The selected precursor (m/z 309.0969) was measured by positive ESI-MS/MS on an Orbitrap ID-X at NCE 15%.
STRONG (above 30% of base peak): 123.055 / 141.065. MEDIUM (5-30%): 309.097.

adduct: [M+H]+
formula: C11H12F4N4O2
rdbe: 6
smiles: Cc1cc(C(=O)N2N=C(C(F)F)CC2(O)C(F)F)nn1C
